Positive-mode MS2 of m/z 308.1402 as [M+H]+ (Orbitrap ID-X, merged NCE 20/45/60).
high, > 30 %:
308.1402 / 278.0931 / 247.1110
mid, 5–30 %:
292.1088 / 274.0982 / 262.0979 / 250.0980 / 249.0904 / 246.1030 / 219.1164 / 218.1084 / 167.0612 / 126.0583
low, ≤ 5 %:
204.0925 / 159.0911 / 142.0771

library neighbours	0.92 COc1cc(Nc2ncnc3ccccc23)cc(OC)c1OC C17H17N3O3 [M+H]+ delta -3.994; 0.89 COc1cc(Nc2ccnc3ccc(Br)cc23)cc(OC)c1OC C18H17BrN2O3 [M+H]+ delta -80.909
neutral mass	307.1332
formula	C15H18FN3O3
precursor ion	C15H19FN3O3+
fragments	292.1088 C14H15FN3O3+, 278.0931 C13H13FN3O3+, 274.0982 C14H13FN3O2+, 262.0979 C13H13FN3O2+, 126.0583 C6H7FN2+
smiles	c1(Nc2cc(OC)c(OC)c(OC)c2)ncnc(CC)c1F
